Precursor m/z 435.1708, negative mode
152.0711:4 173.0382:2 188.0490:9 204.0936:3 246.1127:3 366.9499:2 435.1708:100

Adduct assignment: [M-H]-. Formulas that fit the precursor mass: C20H28N4O5S (+0.1 ppm), C28H24N2O3 (-1.4 ppm), C23H24F4N2O2 (+1.6 ppm), C18H35Cl2FO6 (-3.2 ppm); 92 CHNOPSFCl formulas within 5 ppm. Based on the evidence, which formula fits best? C20H28N4O5S. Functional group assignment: amide; methoxy; sulfonamide; benzene ring; piperidine; imidazole. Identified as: N-(3,5-DIMETHOXYPHENYL)-1-{[1-(PROPAN-2-YL)-1H-IMIDAZOL-4-YL]SULFONYL}PIPERIDINE-4-CARBOXAMIDE. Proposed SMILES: COc1cc(NC(=O)C2CCN(S(=O)(=O)c3cn(C(C)C)cn3)CC2)cc(OC)c1. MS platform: Orbitrap ID-X. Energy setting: NCE 20.
